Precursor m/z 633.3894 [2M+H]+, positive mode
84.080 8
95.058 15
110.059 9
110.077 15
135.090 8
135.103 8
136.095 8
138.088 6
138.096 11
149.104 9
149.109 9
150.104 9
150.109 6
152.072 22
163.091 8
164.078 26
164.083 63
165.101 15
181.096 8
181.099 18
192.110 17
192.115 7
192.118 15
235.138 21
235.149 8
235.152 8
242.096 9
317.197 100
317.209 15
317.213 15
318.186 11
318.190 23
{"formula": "C17H24N4O2", "fragments": "317.197 C17H25N4O2+, 181.099 C9H13N2O2+, 165.101 C9H13N2O+, 164.083 C8H10N3O+, 152.072 C8H10NO2+", "diagnostic_ions": "84.080 = tetrahydropyridinium (piperidine type)", "smiles": "Cc1n[nH]cc1C1CCN(C(=O)c2cc(C(C)(C)C)on2)CC1", "instrument": "Bruker timsTOF Pro 2", "collision_energy": "60 eV", "ccs": "264.1"}
